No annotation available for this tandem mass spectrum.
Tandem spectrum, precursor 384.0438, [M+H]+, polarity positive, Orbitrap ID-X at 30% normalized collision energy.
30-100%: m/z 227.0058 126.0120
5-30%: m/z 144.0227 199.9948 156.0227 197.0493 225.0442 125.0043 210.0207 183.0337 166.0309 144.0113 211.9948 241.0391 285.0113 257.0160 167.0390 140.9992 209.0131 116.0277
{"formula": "C13H13N5O5S2", "class": "Lactams / Beta lactams", "smiles": "CON=C(C(=O)NC1C(=O)N2C(C(=O)O)=CCSC12)c1csc(N)n1", "name": "ceftizoxime"}
